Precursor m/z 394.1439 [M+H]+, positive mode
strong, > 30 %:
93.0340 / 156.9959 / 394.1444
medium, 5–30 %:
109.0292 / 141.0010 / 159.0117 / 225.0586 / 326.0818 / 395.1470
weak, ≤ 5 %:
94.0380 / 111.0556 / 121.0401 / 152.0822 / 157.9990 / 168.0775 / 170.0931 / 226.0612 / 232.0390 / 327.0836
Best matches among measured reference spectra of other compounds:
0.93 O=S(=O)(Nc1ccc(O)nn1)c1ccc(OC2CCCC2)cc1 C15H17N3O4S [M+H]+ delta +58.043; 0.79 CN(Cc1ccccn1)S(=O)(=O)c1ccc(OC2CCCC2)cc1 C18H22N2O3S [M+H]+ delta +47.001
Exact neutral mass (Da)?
393.1358
What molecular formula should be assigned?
C18H23N3O5S
Suggested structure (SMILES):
Cc1nnc(C2CN(S(=O)(=O)c3ccc(OC4CCCC4)cc3)CCO2)o1
Instrument:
Bruker timsTOF Pro 2
CE:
stepped 20/40/60 eV
CCS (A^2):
194.2
